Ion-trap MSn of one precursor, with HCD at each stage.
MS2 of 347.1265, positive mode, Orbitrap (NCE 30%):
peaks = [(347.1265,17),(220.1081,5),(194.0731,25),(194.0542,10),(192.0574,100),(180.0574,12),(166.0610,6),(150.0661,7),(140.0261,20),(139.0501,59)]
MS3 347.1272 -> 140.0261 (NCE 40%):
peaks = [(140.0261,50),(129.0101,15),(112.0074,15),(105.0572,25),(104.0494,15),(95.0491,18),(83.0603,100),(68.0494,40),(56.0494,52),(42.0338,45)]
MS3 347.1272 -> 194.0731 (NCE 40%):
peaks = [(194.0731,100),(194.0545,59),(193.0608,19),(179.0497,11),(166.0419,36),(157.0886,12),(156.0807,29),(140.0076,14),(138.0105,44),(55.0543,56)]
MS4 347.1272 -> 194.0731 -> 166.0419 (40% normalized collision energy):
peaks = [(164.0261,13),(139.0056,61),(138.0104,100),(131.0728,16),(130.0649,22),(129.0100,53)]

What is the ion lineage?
C17H20ClN4O2+ -(C10H13N3O2)-> C7H7ClN+
C17H20ClN4O2+ -(C6H7N3O2)-> C11H13ClN+ -(C2H4)-> C9H9ClN+
{"adduct": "[M+H]+", "formula": "C17H19ClN4O2", "smiles": "COc1nccc(C(=O)NCC2CCN(c3ccc(Cl)cc3)C2)n1"}
